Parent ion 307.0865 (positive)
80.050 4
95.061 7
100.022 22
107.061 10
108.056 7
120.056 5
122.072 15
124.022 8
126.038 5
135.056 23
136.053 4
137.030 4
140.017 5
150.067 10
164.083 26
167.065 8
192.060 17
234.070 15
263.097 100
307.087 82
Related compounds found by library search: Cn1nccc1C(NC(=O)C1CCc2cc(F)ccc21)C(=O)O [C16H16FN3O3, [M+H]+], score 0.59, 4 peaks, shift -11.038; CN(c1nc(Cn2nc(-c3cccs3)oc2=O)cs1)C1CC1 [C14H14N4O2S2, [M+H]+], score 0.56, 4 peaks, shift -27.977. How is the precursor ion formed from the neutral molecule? [M+H]+. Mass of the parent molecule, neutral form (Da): 306.0787. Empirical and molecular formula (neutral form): C13H14N4O3S. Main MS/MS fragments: 263.097 C12H15N4OS+, 164.083 C8H10N3O+, 135.056 C7H7N2O+, 122.072 C6H8N3+, 100.022 C4H6NS+. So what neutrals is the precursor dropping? CO2 (carbon dioxide) to 263.097. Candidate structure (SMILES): N1(c2cc(C(=O)O)ncn2)CCOC(c2nc(C)cs2)C1. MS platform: Bruker timsTOF Pro 2. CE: stepped 20/40/60 eV. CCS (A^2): 166.3.
